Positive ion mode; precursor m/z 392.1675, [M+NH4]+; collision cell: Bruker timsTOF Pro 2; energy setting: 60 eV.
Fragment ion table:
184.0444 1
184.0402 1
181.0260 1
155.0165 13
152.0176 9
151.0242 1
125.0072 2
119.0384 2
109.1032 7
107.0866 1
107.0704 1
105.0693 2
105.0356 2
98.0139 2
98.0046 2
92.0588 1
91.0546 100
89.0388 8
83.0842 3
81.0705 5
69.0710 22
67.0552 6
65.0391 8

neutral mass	374.1334
precursor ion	C16H30N3O4S2+
diagnostic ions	91.0546 = benzyl/tropylium
formula	C16H26N2O4S2
smiles	CNS(=O)(=O)c1cccc(CNS(=O)(=O)CC2(C)CCCCC2)c1
name	N-methyl-3-{[(1-methylcyclohexyl)methanesulfonamido]methyl}benzene-1-sulfonamide
